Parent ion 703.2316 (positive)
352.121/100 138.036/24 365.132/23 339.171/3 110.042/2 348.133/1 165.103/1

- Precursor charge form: [2M+H]+
- Molecular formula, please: C18H14FN5O2
- Which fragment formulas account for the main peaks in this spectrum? 352.121 C18H15FN5O2+
- Contained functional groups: benzene ring; pyridine; imidazole; aryl fluoride
- Predicted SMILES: Cc1cnc(F)c(-c2nc(-c3cccc(-n4c(C)c[nH]c4=O)c3)no2)c1
- Common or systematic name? 1-{3-[5-(2-fluoro-5-methylpyridin-3-yl)-1,2,4-oxadiazol-3-yl]phenyl}-5-methyl-2,3-dihydro-1H-imidazol-2-one
- MS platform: Bruker timsTOF Pro 2
- Energy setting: 40 eV
- CCS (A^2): 262.1
